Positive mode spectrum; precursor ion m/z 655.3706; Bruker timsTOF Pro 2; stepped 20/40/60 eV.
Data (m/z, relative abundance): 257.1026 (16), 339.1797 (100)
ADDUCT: [2M+Na]+
FORMULA: C17H24N4O2
SMILES: Cc1c(NC(=O)c2cccn2C)c(=O)n(C2CCCCC2)n1C
